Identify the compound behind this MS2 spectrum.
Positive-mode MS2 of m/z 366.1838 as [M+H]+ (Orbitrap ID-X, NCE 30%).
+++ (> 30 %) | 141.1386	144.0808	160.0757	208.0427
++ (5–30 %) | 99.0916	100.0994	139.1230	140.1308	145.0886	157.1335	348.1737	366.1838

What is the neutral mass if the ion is [M+H]+? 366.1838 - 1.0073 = 365.1765 Da.
Of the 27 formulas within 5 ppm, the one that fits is C18H27N3O3S (-2.2 ppm, RDBE 7).
Top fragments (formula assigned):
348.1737 C18H26N3O2S+, loss of water (H2O)
208.0427 C10H10NO2S+, loss of C8H18N2O
144.0808 C10H10N+, loss of C8H18N2O3S
141.1386 C8H17N2+, loss of C10H11NO3S
139.1230 C8H15N2+, loss of C10H13NO3S
Fragments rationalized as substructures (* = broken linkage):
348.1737 *C(C)(C)CN1CCN(S(=O)(=O)c2c(C)n(C)c3ccccc23)CC1
208.0427 *S(=O)(=O)c1c(C)n(C)c2ccccc12
144.0808 *c1c(C)n(C)c2ccccc12
141.1386 *N1CCN(CC(*)(C)C)CC1
The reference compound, Cc1c(S(=O)(=O)N2CCN(CC(C)(C)O)CC2)c2ccccc2n1C, has the formula C18H27N3O3S.
